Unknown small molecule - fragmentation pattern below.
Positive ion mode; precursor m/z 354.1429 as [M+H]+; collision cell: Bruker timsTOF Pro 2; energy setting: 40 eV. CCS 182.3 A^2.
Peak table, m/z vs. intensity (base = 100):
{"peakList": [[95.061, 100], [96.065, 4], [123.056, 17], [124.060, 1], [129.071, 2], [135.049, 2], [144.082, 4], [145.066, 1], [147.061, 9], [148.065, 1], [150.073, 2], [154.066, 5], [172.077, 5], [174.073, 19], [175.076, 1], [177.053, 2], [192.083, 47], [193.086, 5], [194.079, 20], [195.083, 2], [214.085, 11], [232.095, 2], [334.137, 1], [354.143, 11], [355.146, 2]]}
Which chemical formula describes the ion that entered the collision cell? C17H19F3N3O2+. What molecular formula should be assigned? C17H18F3N3O2. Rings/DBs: 9. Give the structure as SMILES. Cn1cc(CC(=O)N2CC(O)CC2c2ccccc2C(F)(F)F)cn1.
